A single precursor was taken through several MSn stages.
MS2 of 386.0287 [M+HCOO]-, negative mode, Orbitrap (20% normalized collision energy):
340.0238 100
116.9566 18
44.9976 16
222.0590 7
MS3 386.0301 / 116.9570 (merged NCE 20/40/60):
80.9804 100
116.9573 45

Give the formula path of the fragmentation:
C16H17ClNO4S2-, minus C12H15NO4S gives C4H2ClS-
formula: C15H16ClNO2S2
smiles: O=C(NCC1(c2ccsc2)CCOCC1)c1ccc(Cl)s1
